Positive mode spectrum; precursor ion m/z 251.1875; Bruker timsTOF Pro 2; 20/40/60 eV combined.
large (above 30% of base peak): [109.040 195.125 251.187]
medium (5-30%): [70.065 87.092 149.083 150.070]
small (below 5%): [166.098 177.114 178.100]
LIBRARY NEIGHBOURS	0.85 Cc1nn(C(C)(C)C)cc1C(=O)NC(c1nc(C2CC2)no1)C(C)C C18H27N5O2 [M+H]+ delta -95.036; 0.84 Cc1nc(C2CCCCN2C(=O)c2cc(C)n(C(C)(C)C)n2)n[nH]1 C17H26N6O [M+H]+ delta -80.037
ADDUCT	[M+H]+
NEUTRAL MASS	250.1794
FORMULA	C13H22N4O
NEUTRAL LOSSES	C4H8 (butene) to 195.125
SMILES	Cc1cc(C(=O)N2CCC(N)C2)nn1C(C)(C)C
NAME	1-(1-tert-butyl-5-methyl-1H-pyrazole-3-carbonyl)pyrrolidin-3-amine
